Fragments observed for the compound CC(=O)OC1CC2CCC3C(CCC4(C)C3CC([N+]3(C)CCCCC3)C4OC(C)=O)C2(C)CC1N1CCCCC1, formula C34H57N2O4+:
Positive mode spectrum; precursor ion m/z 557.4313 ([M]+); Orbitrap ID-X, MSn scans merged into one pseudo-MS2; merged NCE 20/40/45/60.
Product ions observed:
+++ (30-100%): 100.1118 [C6H14N+]
++ (5-30%): 44.0494 [C2H6N+]; 84.0804 [C5H10N+]; 86.0960 [C5H12N+]; 98.0961 [C6H12N+]; 124.1116 [C8H14N+]; 140.1065 [C8H14NO+]; 338.2841 [C24H36N+]; 356.2944 [C24H38NO+]; 557.4310 [C34H57N2O4+]
+ (0-5%): 69.0696 [C5H9+]; 398.3057 [C26H40NO2+]
